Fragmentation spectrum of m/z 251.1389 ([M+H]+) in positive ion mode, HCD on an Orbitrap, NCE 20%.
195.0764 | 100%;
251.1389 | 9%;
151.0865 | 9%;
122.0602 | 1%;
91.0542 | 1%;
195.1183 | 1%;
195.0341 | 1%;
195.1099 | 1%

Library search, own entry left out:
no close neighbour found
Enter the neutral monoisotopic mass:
250.1317
Formula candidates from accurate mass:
C11H20F2N2S (+0.4 ppm), C13H18N2O3 (-0.5 ppm), C7H19N6O2P (+3.7 ppm); 4 CHNOPSFCl formulas within 5 ppm
What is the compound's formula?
C13H18N2O3
Calc. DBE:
6
Translate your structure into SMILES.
CC(C)(C)OC(=O)N1CCc2[nH]c(=O)ccc2C1
Proposed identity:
tert-Butyl 2-oxo-1,2,7,8-tetrahydro-1,6-naphthyridine-6(5H)-carboxylate
